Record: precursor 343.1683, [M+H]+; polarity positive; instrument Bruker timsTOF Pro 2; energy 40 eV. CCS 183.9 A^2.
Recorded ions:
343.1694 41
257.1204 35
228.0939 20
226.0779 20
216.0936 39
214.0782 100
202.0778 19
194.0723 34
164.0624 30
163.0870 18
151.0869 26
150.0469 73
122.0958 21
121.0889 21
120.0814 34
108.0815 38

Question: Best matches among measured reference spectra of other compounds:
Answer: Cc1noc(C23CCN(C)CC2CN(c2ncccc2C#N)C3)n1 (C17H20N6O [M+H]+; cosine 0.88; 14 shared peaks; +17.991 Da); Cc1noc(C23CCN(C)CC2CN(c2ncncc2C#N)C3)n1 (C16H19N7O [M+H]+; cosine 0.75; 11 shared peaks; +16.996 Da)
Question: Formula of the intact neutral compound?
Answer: C17H19FN6O
Question: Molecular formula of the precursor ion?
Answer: C17H20FN6O+
Question: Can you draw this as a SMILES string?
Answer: C1CC2(c3nc(C)no3)CN(c3ncc(C#N)cc3F)CC2CN1C
